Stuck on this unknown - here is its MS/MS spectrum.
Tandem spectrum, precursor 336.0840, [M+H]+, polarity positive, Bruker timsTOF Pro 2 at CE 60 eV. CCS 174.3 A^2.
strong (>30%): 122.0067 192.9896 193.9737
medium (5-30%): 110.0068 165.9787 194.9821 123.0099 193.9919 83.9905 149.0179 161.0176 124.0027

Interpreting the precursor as [M+H]+ gives M = 336.0840 - 1.0073, i.e. 335.0767 Da.
At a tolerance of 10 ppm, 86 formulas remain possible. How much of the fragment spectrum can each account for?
C15H17N3O2S2 +1.5 ppm, 96%
C12H18FN3O3S2 -1.9 ppm, 57%
C14H19ClFNO3S +2.7 ppm, 68%
C13H19FNO4PS +3.2 ppm, 69%
C10H18ClN7S2 +4.1 ppm, 66%
m/z 165.9787: C7H4NS2+ (C15H17N3O2S2); unassigned (C13H19FNO4PS).
Highest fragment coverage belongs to C15H17N3O2S2, which deviates by +1.5 ppm and has RDBE 9.
Subformula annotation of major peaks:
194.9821 C8H5NOS2+, loss of C7H13N2O
193.9737 C8H4NOS2+, loss of C7H14N2O
192.9896 C8H5N2S2+, loss of C7H13NO2
165.9787 C7H4NS2+, loss of C8H14N2O2
83.9905 C3H2NS+, loss of C12H16N2O2S
The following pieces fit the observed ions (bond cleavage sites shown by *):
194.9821 *C(=O)c1csc(-c2cccs2)n1
193.9737 *C(=O)c1csc(-c2cccs2)n1
165.9787 *c1csc(-c2cccs2)n1
83.9905 *c1csc(*)n1
Conclusion: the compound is CC(C)C1C(=O)NCCN1C(=O)c1csc(-c2cccs2)n1, formula C15H17N3O2S2.
